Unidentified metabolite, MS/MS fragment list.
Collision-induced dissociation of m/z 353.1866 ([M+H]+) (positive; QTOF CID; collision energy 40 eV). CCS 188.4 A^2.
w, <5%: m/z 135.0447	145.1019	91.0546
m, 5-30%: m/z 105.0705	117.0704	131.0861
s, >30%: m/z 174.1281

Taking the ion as [M+H]+, the neutral mass is 353.1866 - 1.0073 = 352.1793 Da.
50 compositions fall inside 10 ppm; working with C21H24N2O3 (+1.8 ppm; RDBE 11).
Here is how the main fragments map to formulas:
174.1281 C12H16N+, loss of C9H9NO3
131.0861 C10H11+, loss of C11H14N2O3
117.0704 C9H9+, loss of C12H16N2O3
105.0705 C8H9+, loss of C13H16N2O3
Substructure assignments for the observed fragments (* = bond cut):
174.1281 *C(C)N1CCCc2ccccc2C1
131.0861 *CCCc1ccccc1C*
Our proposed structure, CC(C(=O)NCc1ccc(C(=O)O)cc1)N1CCCc2ccccc2C1, matches the formula C21H24N2O3.
